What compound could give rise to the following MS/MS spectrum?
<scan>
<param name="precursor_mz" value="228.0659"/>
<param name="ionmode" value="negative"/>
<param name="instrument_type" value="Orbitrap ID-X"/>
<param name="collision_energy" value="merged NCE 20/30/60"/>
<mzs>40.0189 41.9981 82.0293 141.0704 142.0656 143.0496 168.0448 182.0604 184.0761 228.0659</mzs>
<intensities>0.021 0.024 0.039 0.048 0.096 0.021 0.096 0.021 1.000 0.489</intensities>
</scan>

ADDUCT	[M-H]-
FORMULA	C13H11NO3
GROUPS	carboxylic acid; benzene ring; pyridine
SMILES	Cc1[nH]c(=O)c(C(=O)O)cc1-c1ccccc1
